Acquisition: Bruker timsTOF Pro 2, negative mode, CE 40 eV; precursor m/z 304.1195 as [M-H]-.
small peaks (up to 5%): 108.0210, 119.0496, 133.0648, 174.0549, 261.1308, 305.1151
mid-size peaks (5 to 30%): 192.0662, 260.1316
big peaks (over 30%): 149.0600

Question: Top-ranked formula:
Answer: C16H19NO5
Question: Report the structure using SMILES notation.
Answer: CC1(C(=O)O)CCN(C(=O)c2ccc3c(c2)OCCCO3)C1
